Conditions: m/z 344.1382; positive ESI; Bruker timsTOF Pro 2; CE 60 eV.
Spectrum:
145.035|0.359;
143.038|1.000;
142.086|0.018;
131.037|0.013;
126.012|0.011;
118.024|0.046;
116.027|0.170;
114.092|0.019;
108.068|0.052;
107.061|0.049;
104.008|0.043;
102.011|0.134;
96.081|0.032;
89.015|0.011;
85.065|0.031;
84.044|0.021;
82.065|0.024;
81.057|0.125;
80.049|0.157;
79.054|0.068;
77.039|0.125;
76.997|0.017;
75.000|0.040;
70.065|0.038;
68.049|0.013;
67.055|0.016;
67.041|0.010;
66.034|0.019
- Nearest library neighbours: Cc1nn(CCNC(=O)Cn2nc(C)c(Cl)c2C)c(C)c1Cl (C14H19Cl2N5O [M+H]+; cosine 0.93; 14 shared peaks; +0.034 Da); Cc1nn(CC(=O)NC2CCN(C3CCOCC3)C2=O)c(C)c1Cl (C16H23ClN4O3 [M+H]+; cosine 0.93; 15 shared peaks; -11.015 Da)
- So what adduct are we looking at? [M+H]+
- Neutral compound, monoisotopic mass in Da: 343.1299
- Suggest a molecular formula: C15H22ClN3O4
- What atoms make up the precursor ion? C15H23ClN3O4+
- Major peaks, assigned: 143.038 C6H8ClN2+; 81.057 C5H7N+; 80.049 C5H6N+
- Suggested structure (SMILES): Cc1nn(CC(=O)N(CCC(=O)O)CC2CCCO2)c(C)c1Cl
